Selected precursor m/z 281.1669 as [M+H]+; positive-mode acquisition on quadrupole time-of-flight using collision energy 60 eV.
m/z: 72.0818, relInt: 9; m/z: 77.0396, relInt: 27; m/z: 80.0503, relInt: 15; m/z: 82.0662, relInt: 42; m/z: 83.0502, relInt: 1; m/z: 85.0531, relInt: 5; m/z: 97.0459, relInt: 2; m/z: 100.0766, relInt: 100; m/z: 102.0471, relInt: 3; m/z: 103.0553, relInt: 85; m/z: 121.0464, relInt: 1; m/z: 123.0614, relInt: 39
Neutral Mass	280.1587
Formula	C15H21FN2O2
Precursor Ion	C15H22FN2O2+
Fragments	123.0614 C8H8F+; 100.0766 C5H10NO+; 85.0531 C4H7NO+; 82.0662 C5H8N+; 72.0818 C4H10N+
Smiles	CC1OCCNC1C(=O)N(C)CCc1ccc(F)cc1
Name	(2R,3S)-N-[2-(4-fluorophenyl)ethyl]-N,2-dimethylmorpholine-3-carboxamide
